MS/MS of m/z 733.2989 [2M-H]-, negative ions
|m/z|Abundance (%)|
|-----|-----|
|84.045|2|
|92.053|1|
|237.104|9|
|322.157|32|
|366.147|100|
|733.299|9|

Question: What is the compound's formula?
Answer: C20H21N3O4
Question: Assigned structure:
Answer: O=C1CCCN1Cc1ccc(CNC(=O)c2cc(C(=O)O)cnc2C)cc1
Question: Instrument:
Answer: Bruker timsTOF Pro 2
Question: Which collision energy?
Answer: 20/40/60 eV combined
Question: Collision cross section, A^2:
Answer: 261.5
